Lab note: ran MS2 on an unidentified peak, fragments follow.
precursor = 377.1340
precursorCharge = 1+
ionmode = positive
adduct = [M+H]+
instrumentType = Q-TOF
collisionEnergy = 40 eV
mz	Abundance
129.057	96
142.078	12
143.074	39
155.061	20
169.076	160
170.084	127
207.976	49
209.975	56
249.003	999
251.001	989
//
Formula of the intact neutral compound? C18H25BrN4
Any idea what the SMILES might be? CNCC1CCCN(Cc2cn(-c3ccc(Br)cc3)nc2C)C1
What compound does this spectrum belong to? [(1-{[1-(4-bromophenyl)-3-methyl-1H-pyrazol-4-yl]methyl}piperidin-3-yl)methyl](methyl)amine
